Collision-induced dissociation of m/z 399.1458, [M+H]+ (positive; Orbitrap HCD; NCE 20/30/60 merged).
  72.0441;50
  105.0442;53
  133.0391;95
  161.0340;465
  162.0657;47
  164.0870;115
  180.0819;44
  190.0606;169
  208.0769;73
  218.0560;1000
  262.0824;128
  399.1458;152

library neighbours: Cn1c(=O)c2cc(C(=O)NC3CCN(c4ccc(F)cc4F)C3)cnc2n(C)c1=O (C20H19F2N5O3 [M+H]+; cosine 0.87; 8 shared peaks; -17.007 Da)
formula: C20H19FN4O4
fragments: 262.0824 C12H12N3O4+, 218.0560 C10H8N3O3+, 190.0606 C9H8N3O2+, 164.0870 C10H11FN+, 161.0340 C8H5N2O2+
groups: amide; benzene ring; pyridine; morpholine; pyrimidine; aryl fluoride
smiles: Cn1c(=O)c2cc(C(=O)N3CCOC(c4ccccc4F)C3)cnc2n(C)c1=O
